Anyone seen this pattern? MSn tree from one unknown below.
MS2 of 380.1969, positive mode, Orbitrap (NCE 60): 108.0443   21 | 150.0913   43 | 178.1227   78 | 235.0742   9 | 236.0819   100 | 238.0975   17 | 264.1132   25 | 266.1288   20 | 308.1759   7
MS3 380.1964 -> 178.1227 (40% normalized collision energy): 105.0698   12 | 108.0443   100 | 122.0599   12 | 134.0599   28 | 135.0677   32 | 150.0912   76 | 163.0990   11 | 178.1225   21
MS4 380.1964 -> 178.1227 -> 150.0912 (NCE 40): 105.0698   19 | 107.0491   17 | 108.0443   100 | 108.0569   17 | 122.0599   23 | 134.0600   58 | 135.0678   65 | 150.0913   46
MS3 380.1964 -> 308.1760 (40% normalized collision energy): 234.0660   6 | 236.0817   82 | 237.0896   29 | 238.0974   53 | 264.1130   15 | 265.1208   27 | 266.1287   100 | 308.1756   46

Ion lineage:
C22H26N3O3+ -(C11H10N2O2)-> C11H16NO+ -(C2H4)-> C9H12NO+
C22H26N3O3+ -(C3H4O2)-> C19H22N3O+
{"adduct": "[M+H]+", "formula": "C22H25N3O3", "smiles": "CCCN(c1ccc(OCC)cc1)c1nc(C(=O)OCC)nc2ccccc12"}
